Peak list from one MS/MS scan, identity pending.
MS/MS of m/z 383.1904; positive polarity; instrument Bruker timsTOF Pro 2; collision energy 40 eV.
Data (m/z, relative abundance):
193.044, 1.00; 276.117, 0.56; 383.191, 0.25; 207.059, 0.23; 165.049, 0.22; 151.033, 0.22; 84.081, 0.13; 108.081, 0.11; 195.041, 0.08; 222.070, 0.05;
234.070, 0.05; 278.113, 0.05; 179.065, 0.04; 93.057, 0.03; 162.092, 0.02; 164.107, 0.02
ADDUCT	[M+H]+
FORMULA	C21H26N4OS
SMILES	Cc1cn2c(CCC(=O)N3CCC(N(C)c4ccccc4)CC3)csc2n1
